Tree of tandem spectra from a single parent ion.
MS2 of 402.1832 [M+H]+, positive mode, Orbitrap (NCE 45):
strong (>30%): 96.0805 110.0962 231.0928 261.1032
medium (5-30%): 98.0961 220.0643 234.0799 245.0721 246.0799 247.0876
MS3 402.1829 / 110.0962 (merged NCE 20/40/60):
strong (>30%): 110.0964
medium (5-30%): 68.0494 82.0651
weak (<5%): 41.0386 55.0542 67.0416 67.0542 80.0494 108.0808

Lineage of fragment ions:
C21H25FN3O4+, minus C14H13FN2O4 gives C7H12N+
What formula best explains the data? C21H24FN3O4
Canonical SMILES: COc1c(N2CC3CCCNC3C2)c(F)cc2c(=O)c(C(=O)O)cn(C3CC3)c12
Known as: Moxifloxacin
